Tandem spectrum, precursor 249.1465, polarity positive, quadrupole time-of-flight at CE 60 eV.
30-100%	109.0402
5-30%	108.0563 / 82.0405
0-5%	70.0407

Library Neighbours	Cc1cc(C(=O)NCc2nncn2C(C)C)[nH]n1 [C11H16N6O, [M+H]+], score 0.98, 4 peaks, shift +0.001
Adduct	[M+H]+
Neutral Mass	248.1386
Candidate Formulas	C13H19F3O (+1.7 ppm), C8H17FN6O2 (-1.9 ppm), C11H16N6O (+2.7 ppm), C10H21ClN4O (-4.7 ppm), C10H20N2O5 (+8.1 ppm); 11 CHNOPSFCl formulas within 10 ppm
Formula	C11H16N6O
Precursor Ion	C11H17N6O+
Smiles	Cc1cc(C(=O)NCc2ncnn2C(C)C)[nH]n1
